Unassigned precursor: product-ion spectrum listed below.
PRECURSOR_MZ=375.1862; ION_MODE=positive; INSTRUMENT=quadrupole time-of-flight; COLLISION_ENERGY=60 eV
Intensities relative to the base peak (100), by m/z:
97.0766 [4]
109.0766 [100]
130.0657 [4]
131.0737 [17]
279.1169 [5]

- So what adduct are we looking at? [M+H]+
- What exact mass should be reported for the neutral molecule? 374.1776
- State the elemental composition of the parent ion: C19H27N4O2S+
- Main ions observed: 279.1169 C14H19N2O2S+, 131.0737 C9H9N+, 130.0657 C9H8N+, 109.0766 C6H9N2+, 97.0766 C5H9N2+
- Identify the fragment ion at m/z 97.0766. C5H9N2+
- Loss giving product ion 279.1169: C5H8N2
- Provide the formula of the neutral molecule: C19H26N4O2S
- Note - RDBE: 9
- Functional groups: aniline nitrogen, sulfonamide, benzene ring, piperidine, pyrazole
- Annotation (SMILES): c1c(S(=O)(=O)N2CCCCC2)ccc2c1CCN2Cc1cc(C)nn1C
